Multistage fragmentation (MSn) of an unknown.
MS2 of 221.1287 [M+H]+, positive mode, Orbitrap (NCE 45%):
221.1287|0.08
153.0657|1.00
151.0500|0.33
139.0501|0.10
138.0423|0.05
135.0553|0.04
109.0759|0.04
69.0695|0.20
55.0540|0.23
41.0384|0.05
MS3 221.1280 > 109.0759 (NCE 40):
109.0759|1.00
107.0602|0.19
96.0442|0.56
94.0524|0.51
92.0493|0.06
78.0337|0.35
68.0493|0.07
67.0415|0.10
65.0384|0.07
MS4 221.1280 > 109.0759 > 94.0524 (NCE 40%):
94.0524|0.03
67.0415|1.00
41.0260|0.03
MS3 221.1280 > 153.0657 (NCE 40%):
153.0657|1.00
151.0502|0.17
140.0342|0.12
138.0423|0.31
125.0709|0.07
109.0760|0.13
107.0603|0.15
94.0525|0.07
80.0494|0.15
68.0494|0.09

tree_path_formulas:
C12H17N2O2+ -(C6H8O2)-> C6H9N2+ -(CH3)-> C5H6N2+
C12H17N2O2+ -(C5H8)-> C7H9N2O2+
- What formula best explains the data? C12H16N2O2
- Any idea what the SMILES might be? CN(c1cc(C(=O)O)ccn1)C1CCCC1
